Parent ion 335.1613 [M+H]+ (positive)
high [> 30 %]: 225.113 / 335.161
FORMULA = C18H18N6O
SMILES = N(Cc1nc(C2CC2)no1)c1nc(-c2cccnc2)nc2c1CCC2
INSTRUMENT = Orbitrap ID-X
COLLISION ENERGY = 20% (normalized)
